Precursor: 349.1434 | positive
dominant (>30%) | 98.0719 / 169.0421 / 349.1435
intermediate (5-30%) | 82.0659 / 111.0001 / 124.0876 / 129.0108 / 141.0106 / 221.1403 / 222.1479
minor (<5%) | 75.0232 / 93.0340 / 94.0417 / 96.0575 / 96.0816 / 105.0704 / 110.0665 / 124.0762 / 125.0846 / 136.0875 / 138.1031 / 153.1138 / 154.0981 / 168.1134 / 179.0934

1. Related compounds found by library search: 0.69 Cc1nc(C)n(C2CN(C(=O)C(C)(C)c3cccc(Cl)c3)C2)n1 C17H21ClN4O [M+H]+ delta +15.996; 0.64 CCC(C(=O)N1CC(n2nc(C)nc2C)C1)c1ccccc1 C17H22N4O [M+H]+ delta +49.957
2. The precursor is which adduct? [M+H]+
3. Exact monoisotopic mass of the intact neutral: 348.1353
4. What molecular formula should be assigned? C17H21ClN4O2
5. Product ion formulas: 221.1403 C11H17N4O+; 169.0421 C9H10ClO+; 129.0108 C6H6ClO+; 111.0001 C6H4Cl+; 98.0719 C4H8N3+
6. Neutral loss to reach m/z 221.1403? C6H5ClO
7. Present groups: amide; benzene ring; aryl chloride
8. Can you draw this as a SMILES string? Cc1nc(C)n(C2CN(C(=O)C(C)(C)Oc3cccc(Cl)c3)C2)n1
9. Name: 2-(3-chlorophenoxy)-1-[3-(3,5-dimethyl-1H-1,2,4-triazol-1-yl)azetidin-1-yl]-2-methylpropan-1-one
10. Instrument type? Bruker timsTOF Pro 2
11. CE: stepped 20/40/60 eV
12. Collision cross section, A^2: 178.3
